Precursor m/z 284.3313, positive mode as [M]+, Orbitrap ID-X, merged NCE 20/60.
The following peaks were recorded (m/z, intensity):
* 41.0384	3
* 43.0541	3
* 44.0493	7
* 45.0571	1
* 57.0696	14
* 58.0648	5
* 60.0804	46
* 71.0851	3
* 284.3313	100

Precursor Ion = C19H42N+
Fragments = 60.0804 C3H10N+; 57.0696 C4H9+; 44.0493 C2H6N+
Diagnostic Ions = 60.0804 = protonated trimethylamine; 58.0648 = dimethyliminium; 57.0696 = butyl cation
Formula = C19H42N+
Class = Organic nitrogen compounds > Organonitrogen compounds > Quaternary ammonium salts
Np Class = Fatty acids; Fatty acyls
Groups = quaternary ammonium, long alkyl chain
Name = cetrimonium
Smiles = C(CCCCCCCCCCCCCC)C[N+](C)(C)C
Reported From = Streptomyces mobaraensis
